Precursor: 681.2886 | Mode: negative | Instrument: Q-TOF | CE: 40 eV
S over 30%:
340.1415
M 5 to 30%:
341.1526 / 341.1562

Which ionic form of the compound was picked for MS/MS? [2M-H]-. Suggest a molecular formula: C17H19N5O3. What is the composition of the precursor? C34H37N10O6-.
